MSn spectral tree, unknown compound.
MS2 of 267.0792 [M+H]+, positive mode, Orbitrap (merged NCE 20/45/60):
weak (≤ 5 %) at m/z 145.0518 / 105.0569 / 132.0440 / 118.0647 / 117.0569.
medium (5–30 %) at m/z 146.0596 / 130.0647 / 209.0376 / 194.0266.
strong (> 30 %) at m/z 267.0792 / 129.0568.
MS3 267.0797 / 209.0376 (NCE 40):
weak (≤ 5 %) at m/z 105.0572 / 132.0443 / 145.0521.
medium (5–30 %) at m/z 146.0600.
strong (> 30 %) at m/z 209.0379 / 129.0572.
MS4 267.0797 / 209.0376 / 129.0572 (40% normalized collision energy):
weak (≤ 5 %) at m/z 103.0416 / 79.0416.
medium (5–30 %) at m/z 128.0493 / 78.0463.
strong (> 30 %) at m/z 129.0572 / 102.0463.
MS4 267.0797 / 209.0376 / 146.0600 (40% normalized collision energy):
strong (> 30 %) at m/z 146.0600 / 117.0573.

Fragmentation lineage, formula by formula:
C12H15N2O3S+, minus C3H6O gives C9H9N2O2S+, minus H2NO2S gives C9H7N+
Which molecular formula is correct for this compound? C12H14N2O3S. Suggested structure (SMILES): COCCNS(=O)(=O)c1cccc2cnccc12. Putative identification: N-(2-methoxyethyl)isoquinoline-5-sulfonamide.
